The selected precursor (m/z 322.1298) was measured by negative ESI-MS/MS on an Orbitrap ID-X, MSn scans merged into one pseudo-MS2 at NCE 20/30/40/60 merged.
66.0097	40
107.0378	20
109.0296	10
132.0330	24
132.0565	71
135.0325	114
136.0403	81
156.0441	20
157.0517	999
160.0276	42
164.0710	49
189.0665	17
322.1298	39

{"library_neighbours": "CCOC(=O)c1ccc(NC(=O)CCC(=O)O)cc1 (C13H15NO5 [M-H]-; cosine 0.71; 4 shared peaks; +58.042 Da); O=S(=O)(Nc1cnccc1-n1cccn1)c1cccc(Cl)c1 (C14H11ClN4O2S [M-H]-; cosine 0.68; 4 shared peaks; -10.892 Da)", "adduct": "[M-H]-", "formula": "C17H17N5O2", "smiles": "CCOc1cc(C2N=C(N)Nc3nc4ccccc4n32)ccc1O", "name": "4-(2-amino-1,4-dihydro[1,3,5]triazino[1,2-a]benzimidazol-4-yl)-2-ethoxyphenol"}
